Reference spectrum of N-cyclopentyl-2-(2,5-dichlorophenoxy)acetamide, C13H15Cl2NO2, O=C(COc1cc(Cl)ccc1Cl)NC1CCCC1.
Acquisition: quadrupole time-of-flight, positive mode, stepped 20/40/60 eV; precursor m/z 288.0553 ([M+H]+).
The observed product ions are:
ProductMz	I	label
288.0556	620	C13H16Cl2NO2+
219.9939	782	C8H8Cl2NO2+
174.9717	1000	C7H5Cl2O+
144.9612	490	C6H3Cl2+
111.0000	687	C6H4Cl+
